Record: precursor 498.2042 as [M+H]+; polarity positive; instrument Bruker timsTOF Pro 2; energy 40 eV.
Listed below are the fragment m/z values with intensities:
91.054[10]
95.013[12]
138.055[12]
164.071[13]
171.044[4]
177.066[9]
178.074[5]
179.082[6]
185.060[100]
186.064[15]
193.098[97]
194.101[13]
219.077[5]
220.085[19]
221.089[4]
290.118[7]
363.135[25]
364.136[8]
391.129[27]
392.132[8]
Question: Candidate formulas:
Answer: C29H27N3O5 (+3.7 ppm), C23H28N7O4P (+5.8 ppm), C21H32ClF4N5S (-6.8 ppm), C18H35F4N3O4S2 (-7.2 ppm); 294 CHNOPSFCl formulas within 10 ppm
Question: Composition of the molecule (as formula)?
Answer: C29H27N3O5
Question: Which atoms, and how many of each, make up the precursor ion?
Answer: C29H28N3O5+
Question: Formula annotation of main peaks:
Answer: 391.129 C22H19N2O5+, 193.098 C10H13N2O2+, 185.060 C12H9O2+
Question: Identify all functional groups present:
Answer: amide; benzene ring; piperazine; furan
Question: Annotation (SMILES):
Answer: O=C(NCc1ccccc1)c1cc2ccccc2cc1OCC(=O)N1CCN(C(=O)c2ccco2)CC1
